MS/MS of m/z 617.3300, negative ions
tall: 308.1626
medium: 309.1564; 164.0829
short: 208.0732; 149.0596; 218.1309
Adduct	[2M-H]-
Formula	C15H23N3O4
Precursor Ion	C30H45N6O8-
Smiles	CCOC1CC(NC(=O)c2cn(C)nc2C)(C(=O)O)C1(C)C
Name	1-(1,3-dimethyl-1H-pyrazole-4-amido)-3-ethoxy-2,2-dimethylcyclobutane-1-carboxylic acid
Instrument	Bruker timsTOF Pro 2
Collision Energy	20/40/60 eV combined
Ccs	250.5
